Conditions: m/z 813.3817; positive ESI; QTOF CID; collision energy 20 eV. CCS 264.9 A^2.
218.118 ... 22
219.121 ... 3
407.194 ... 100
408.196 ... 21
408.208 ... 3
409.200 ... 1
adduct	[2M+H]+
formula	C22H25F3N2O2
fragments	407.194 C22H26F3N2O2+, 218.118 C13H16NO2+
rdbe	10
smiles	Cc1ccccc1C(=O)NC(C(=O)NC(C)c1ccc(C(F)(F)F)cc1)C(C)C
name	3-methyl-2-[(2-methylphenyl)formamido]-N-{1-[4-(trifluoromethyl)phenyl]ethyl}butanamide
